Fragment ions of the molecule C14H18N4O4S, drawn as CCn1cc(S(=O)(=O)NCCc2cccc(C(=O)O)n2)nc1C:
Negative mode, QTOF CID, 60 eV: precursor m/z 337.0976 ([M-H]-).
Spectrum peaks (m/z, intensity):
77.965 13
81.045 5
90.034 4
92.050 100
95.024 5
96.056 3
160.018 12
